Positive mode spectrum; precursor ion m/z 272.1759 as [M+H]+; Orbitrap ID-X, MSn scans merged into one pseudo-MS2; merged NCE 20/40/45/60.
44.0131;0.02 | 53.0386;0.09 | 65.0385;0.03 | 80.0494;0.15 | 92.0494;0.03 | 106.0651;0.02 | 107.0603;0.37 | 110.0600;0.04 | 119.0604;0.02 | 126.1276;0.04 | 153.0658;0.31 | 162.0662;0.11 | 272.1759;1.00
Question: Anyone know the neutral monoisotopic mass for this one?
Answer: 271.1685
Question: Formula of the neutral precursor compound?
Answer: C16H21N3O
Question: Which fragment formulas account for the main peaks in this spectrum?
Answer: 162.0662 C8H8N3O+; 126.1276 C8H16N+; 110.0600 C6H8NO+; 80.0494 C5H6N+; 53.0386 C4H5+
Question: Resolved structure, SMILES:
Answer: CC1(C)CCC(NC(=O)c2ccc3cncn3c2)CC1
